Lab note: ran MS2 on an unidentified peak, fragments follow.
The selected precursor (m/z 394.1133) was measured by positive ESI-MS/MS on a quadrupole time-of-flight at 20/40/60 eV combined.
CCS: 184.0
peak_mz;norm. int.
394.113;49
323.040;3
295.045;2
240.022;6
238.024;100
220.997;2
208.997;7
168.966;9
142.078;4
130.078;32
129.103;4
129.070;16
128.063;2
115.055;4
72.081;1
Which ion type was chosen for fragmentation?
[M+H]+
Molecular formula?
C18H24BrN3O2
Any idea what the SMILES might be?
O=C(CN1CCCC1c1cccc(Br)c1)NCC(=O)N1CCCC1
